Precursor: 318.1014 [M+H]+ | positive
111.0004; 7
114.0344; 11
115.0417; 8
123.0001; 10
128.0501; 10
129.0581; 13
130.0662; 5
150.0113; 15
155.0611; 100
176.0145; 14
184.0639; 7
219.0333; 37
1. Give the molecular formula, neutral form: C16H16ClN3O2
2. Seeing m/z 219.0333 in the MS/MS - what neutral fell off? C5H9NO
3. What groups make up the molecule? amide; benzene ring; pyrazole; aryl chloride
4. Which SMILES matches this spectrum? Cc1cc(C(=O)N2CCC23COC3)nn1-c1cccc(Cl)c1
5. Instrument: Bruker timsTOF Pro 2
6. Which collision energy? 60 eV
7. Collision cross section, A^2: 253.7
